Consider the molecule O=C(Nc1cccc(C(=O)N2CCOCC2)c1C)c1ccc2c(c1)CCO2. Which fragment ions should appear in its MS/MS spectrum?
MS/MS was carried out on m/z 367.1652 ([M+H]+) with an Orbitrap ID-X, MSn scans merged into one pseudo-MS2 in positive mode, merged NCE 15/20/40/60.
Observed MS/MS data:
147.0439 (100), 280.0971 (40), 91.0541 (23), 367.1645 (22), 65.0385 (19), 262.0864 (13), 136.0756 (8), 137.0596 (4)
